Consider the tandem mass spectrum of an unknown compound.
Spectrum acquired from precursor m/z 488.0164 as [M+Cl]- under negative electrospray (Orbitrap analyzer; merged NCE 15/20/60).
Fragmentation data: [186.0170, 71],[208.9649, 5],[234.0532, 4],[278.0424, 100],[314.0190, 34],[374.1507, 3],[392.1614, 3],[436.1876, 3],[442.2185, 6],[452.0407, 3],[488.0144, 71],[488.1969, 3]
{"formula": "C18H13F6NO4S", "smiles": "N#Cc1c(Oc2cccc(OS(=O)(=O)CCCC(F)(F)F)c2)cccc1C(F)(F)F", "name": "BAY 59-3074"}
